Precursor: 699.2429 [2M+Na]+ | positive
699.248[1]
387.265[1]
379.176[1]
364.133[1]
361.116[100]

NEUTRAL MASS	338.1267
FORMULA	C19H18N2O4
INSTRUMENT	Bruker timsTOF Pro 2
COLLISION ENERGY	20 eV
CCS	257.0
